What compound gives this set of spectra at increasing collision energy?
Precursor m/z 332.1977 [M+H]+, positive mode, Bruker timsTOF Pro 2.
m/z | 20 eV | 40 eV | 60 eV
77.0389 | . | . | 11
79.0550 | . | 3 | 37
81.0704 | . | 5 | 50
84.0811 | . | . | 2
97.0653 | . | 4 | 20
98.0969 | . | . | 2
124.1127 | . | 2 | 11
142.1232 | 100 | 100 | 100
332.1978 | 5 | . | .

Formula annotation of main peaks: 142.1232 C8H16NO+; 124.1127 C8H14N+; 97.0653 C6H9O+; 81.0704 C6H9+; 79.0550 C6H7+; 77.0389 C6H5+. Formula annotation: C18H25N3O3. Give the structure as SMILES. COc1cc(-c2noc(CN3CCCCC(CO)C3)n2)ccc1C.
